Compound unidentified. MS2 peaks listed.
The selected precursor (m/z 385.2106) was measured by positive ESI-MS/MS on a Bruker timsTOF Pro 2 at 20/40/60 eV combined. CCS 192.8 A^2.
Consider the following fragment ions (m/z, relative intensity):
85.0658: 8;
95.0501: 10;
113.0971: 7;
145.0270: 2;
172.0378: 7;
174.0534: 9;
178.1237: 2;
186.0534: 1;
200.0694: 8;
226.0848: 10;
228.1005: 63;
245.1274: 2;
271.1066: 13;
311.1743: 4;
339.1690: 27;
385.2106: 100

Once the [M+H]+ adduct is accounted for, M = 385.2106 - 1.0073 = 384.2033 Da.
Elemental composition C20H27F3N2O2 (+2.2 ppm, RDBE 7), picked from 65 formulas within 10 ppm.
Major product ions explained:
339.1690 C18H22F3N2O+, loss of ethanol (C2H6O)
271.1066 C13H14F3N2O+, loss of C7H14O
228.1005 C12H13F3N+, loss of C8H15NO2
226.0848 C12H11F3N+, loss of C8H17NO2
174.0534 C8H7F3N+, loss of C12H21NO2
This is 1-ethoxy-N-{1-[3-(trifluoromethyl)phenyl]piperidin-4-yl}cyclopentane-1-carboxamide (C20H27F3N2O2): c1c(N2CCC(NC(=O)C3(OCC)CCCC3)CC2)cccc1C(F)(F)F
